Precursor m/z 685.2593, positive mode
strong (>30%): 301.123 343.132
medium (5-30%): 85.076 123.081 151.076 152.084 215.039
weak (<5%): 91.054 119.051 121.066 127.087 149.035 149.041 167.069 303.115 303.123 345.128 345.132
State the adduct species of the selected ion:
[2M+H]+
Determine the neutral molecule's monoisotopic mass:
342.1249
State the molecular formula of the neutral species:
C15H22N2O5S
Formula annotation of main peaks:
343.132 C15H23N2O5S+, 151.076 C9H11O2+, 127.087 C6H11N2O+, 123.081 C8H11O+, 121.066 C8H9O+, 91.054 C7H7+, 85.076 C4H9N2+
Elucidated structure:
COc1cc(S(=O)(=O)N2CCN(C(C)=O)CC2)c(OC)cc1C
Instrument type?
Bruker timsTOF Pro 2
Energy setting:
stepped 20/40/60 eV
CCS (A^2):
255.5
